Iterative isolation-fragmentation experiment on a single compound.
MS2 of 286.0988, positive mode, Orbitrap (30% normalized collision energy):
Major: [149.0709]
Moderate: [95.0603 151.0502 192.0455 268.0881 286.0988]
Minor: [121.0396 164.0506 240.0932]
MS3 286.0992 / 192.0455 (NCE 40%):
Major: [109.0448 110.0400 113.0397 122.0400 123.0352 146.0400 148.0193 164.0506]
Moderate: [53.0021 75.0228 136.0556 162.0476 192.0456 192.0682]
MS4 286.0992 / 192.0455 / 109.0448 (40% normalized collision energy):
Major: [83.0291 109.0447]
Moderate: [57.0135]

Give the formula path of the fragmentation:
C15H13FN3O2+, minus C5H6N2 gives C10H7FNO2+
ADDUCT: [M+H]+
FORMULA: C15H12FN3O2
SMILES: O=C(Nc1cccnc1)C1CC(c2ccc(F)cc2)=NO1
